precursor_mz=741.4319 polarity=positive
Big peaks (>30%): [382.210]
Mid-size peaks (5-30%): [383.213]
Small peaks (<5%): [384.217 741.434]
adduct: [2M+Na]+
formula: C20H29N3O3
fragments: 382.210 C20H29N3NaO3+
rdbe: 8
instrument: Bruker timsTOF Pro 2
collision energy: stepped 20/40/60 eV
ccs: 281.2
